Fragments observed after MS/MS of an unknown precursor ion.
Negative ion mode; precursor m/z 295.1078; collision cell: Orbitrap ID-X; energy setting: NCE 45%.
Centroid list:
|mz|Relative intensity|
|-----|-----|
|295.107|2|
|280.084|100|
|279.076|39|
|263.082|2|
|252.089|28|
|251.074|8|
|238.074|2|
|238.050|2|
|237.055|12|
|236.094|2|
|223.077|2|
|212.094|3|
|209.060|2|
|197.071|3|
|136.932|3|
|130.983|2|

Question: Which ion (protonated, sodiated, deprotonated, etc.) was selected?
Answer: [M-H]-
Question: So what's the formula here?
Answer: C17H16N2O3
Question: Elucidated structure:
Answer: O(C)c1ccc(-c2c(-c3ccc(O)cc3O)n[nH]c2C)cc1
